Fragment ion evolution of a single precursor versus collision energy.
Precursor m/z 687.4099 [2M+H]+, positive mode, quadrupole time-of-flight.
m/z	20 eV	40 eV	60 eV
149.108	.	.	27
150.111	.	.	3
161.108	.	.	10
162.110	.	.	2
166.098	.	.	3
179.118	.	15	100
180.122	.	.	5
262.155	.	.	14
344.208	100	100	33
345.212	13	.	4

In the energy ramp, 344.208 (C18H26N5O2+) starts as the base peak and 179.118 (C10H15N2O+) ends as it.
fragments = 344.208 C18H26N5O2+; 262.155 C14H20N3O2+; 179.118 C10H15N2O+; 161.108 C10H13N2+; 149.108 C9H13N2+
formula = C18H25N5O2
smiles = CN(C)c1ccnc(C(=O)NC(c2nccn2C)C2CCOCC2)c1
